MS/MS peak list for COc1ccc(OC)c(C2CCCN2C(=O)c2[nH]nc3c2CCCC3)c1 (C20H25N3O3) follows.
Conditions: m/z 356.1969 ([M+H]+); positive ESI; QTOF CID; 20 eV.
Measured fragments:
strong (>30%): 149.071 191.107 218.129 356.197
medium (5-30%): 166.099 178.098
weak (<5%): 208.134
Ion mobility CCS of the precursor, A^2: 188.2
